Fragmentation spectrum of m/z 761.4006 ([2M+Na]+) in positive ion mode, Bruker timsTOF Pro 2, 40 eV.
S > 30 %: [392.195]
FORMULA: C21H27N3O3
PRECURSOR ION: C42H54N6NaO6+
FRAGMENTS: 392.195 C21H27N3NaO3+
